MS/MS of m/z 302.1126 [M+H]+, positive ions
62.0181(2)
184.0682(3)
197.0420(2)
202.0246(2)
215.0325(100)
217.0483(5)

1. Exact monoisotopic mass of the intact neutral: 301.1049
2. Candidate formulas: C10H15F4N3O3 (+1.2 ppm), C10H24ClN3OS2 (+1.3 ppm), C16H16FN3S (+1.4 ppm), C15H15N3O4 (-3.1 ppm), C9H20ClN3O6 (+4.2 ppm); 17 CHNOPSFCl formulas within 5 ppm
3. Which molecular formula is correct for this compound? C16H16FN3S
4. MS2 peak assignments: 217.0483 C13H10FS+; 215.0325 C13H8FS+
5. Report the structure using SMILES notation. Fc1ccc(Sc2ccccc2CNC2=NCCN2)cc1
6. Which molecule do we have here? N-(4,5-dihydro-1H-imidazol-2-yl)-N-{2-[(4-fluorophenyl)sulfanyl]benzyl}amine
7. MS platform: Orbitrap ID-X
8. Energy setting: NCE 45%
